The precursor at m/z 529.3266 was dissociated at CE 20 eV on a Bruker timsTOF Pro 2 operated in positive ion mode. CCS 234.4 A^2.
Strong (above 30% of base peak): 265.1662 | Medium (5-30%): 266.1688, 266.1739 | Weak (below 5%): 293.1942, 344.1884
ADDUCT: [2M+H]+
NEUTRAL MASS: 264.1586
FORMULA: C13H20N4O2
PRECURSOR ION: C26H41N8O4+
FRAGMENTS: 265.1662 C13H21N4O2+
